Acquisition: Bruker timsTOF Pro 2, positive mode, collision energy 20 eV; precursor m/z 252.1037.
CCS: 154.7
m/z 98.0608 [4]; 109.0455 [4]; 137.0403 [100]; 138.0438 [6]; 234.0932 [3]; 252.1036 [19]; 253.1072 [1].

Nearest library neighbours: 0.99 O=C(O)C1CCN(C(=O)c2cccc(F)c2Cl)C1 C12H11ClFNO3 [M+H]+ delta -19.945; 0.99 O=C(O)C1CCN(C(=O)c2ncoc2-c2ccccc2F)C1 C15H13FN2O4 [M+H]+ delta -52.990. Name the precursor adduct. [M+H]+. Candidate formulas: C6H14FN7OS (-0.1 ppm), C13H14FNO3 (+2.6 ppm), C8H18ClN5S (-2.9 ppm), C9H13N7S (+4.4 ppm), C13H17NO2S (-6.3 ppm); 16 CHNOPSFCl formulas within 10 ppm. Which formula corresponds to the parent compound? C13H14FNO3. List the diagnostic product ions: 109.0455 = fluorobenzyl. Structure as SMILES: Cc1ccc(C(=O)N2CCC(C(=O)O)C2)cc1F.
